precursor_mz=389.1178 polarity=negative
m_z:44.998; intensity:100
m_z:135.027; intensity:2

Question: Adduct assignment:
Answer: [M+HCOO]-
Question: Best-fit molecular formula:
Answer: C18H20N2O3S
Question: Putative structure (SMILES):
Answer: C(CNC(=O)CCc1c(C)noc1C)(c1ccsc1)c1ccco1
Question: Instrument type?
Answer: Orbitrap ID-X
Question: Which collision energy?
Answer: 60% (normalized)
